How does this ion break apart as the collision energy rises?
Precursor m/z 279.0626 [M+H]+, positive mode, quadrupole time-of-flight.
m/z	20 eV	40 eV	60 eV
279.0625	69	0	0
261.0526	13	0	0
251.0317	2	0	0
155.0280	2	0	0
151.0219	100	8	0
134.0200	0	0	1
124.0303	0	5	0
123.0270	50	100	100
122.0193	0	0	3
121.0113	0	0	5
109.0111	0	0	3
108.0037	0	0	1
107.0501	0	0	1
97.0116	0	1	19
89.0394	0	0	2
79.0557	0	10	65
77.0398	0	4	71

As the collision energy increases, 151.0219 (C8H7OS+) gives way to 123.0270 (C7H7S+) as the dominant ion.
FRAGMENTS: 261.0526 C13H13N2S2+; 151.0219 C8H7OS+; 123.0270 C7H7S+; 97.0116 C5H5S+
FORMULA: C13H14N2OS2
NAME: 3-cyclopropyl-N-(4,5-dimethyl-1,3-thiazol-2-yl)thiophene-2-carboxamide
SMILES: Cc1nc(NC(=O)c2sccc2C2CC2)sc1C
